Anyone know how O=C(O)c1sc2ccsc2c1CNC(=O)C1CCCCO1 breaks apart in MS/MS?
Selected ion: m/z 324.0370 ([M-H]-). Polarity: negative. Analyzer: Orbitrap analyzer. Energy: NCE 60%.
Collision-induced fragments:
<peaks>
[41.9981,3] [CNO-]
[80.9799,11]
[138.9676,100] [C6H3S2-]
[140.9833,4] [C6H5S2-]
[165.9785,3] [C7H4NS2-]
[166.9863,19] [C7H5NS2-]
[167.9941,6] [C7H6NS2-]
</peaks>
